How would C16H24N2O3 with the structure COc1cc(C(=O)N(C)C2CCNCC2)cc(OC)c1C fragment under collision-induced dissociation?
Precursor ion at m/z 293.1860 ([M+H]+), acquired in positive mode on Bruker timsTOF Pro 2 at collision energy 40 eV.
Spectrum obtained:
{"MZ": [77.0398, 84.0818, 91.0552, 93.0709, 108.0579, 121.0292, 121.0657, 123.0811, 136.0528, 138.0682, 151.0761, 153.0918, 179.0712],
 "intensity": [0.04, 0.04, 0.32, 0.07, 0.07, 0.03, 0.03, 0.28, 0.18, 0.04, 0.34, 0.05, 1.00],
 "ann": ["C6H5+", "C5H10N+", "C7H7+", "C7H9+", "C7H8O+", "", "C8H9O+", "C8H11O+", "C8H8O2+", "C8H10O2+", "C9H11O2+", "C9H13O2+", "C10H11O3+"]}
Collision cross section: 178.2
